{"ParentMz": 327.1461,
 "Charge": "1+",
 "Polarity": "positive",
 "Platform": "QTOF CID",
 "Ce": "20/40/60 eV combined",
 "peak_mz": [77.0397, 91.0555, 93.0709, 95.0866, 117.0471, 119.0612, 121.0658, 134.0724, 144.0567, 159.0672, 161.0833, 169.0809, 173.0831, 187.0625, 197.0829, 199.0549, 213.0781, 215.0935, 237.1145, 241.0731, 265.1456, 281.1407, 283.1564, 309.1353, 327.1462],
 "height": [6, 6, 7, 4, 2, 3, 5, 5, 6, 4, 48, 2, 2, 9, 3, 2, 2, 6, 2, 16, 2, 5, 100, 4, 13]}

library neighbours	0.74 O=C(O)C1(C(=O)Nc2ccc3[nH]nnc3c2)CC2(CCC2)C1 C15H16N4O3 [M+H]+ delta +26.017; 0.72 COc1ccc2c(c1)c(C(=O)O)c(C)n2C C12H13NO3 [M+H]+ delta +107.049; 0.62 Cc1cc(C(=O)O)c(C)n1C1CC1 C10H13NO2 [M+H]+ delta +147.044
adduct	[M+H]+
candidate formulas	C10H24ClN6O2P (+0.4 ppm), C17H18N4O3 (+2.9 ppm), C12H19ClN8O (+5.5 ppm), C12H24FN2O5P (-5.7 ppm), C15H28Cl2O3 (-8.4 ppm); 44 CHNOPSFCl formulas within 10 ppm
formula	C17H18N4O3
fragments	283.1564 C16H19N4O+; 241.0731 C12H9N4O2+; 187.0625 C9H7N4O+; 161.0833 C8H9N4+; 93.0709 C7H9+
rdbe	11
groups	carboxylic acid, amide, benzene ring
smiles	O=C(O)C1(C(=O)Nc2cccc(-c3nnc[nH]3)c2)CC2(CCC2)C1
